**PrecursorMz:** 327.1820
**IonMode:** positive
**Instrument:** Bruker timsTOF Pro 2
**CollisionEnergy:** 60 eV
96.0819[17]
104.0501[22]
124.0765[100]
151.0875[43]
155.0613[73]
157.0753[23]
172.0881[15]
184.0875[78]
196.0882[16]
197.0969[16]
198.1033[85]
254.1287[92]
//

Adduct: [M+H]+
Neutral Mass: 326.1743
Precursor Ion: C18H23N4O2+
Fragments: 254.1287 C15H16N3O+, 198.1033 C12H12N3+, 184.0875 C11H10N3+, 155.0613 C10H7N2+, 124.0765 C7H10NO+
Formula: C18H22N4O2
Rdbe: 10
Groups: amide; alcohol; aniline nitrogen; benzene ring; piperidine; pyrimidine
Smiles: C1(O)(CC(=O)NC)CCCN(c2ccnc(-c3ccccc3)n2)C1
Name: 2-[3-hydroxy-1-(2-phenylpyrimidin-4-yl)piperidin-3-yl]-N-methylacetamide
